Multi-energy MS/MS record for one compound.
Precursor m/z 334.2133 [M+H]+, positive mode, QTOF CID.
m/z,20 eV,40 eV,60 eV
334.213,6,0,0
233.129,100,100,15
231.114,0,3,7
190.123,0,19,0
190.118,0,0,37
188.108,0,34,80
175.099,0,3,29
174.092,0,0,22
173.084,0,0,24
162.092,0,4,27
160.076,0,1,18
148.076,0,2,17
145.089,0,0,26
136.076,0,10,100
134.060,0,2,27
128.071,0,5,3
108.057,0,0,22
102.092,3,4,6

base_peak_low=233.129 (C13H17N2O2+); base_peak_high=136.076 (C8H10NO+)
fragments: 233.129 C13H17N2O2+, 190.123 C12H16NO+, 188.108 C12H14NO+, 175.099 C11H13NO+, 174.092 C11H12NO+, 173.084 C11H11NO+, 162.092 C10H12NO+, 160.076 C10H10NO+
formula: C18H27N3O3
smiles: COc1cccc(N2CCC(CNC(=O)N3CCOC(C)C3)C2)c1
